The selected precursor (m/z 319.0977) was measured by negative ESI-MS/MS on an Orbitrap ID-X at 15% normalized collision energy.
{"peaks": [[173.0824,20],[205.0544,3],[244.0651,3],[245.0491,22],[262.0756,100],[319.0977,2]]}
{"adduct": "[M-H]-", "neutral_mass": "320.1055", "formula": "C13H16N6O2S", "smiles": "CNC(=O)NC(=O)CSc1nnc(-c2ccc(C)cc2)n1N"}
